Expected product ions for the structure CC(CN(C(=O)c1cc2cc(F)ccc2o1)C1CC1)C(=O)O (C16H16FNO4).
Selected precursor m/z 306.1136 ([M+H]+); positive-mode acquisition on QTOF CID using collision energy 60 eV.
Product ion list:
81.0140 2
107.0297 100
163.0196 53
Collision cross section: 166.9
